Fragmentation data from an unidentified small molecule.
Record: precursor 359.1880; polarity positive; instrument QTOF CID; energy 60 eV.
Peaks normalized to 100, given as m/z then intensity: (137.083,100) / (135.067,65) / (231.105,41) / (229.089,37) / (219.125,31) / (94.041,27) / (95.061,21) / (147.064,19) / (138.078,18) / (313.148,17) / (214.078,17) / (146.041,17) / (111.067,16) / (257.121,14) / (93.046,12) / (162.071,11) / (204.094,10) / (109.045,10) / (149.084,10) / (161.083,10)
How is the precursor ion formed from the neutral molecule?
[M+H]+
Which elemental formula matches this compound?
C19H23FN4O2
Annotation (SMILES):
Fc1cccc(C2CN(c3nccc(NC4CCCOC4)n3)CCO2)c1
